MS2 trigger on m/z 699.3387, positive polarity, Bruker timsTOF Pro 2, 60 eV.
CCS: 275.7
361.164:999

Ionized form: [2M+Na]+. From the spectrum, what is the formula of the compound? C19H22N4O2.
